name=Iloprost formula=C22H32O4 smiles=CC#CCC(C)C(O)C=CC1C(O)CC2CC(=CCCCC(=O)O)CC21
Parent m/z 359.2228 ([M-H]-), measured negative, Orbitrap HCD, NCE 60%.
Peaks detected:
41.0029 | 1.000 C2HO- / 43.0185 | 0.871 C2H3O- / 59.0134 | 0.958 C2H3O2- / 69.0341 | 0.521 C4H5O- / 71.0133 | 0.324 C3H3O2- / 83.0497 | 0.214 C5H7O- / 165.0914 | 0.189 C10H13O2- / 231.1378 | 0.262
